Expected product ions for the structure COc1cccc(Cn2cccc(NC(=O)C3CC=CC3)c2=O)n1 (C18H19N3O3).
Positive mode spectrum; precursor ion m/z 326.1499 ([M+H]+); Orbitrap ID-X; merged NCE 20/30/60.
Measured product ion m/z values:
(53.0383 0.034)  (65.0382 0.034)  (67.0540 0.332)  (79.0538 0.106)  (92.0491 0.034)  (94.0647 0.061)  (95.0488 0.075)  (110.0471 0.031)  (122.0599 0.023)  (123.0675 0.029)  (140.0703 0.461)  (232.1081 1.000)  (308.1395 0.114)  (326.1495 0.050)
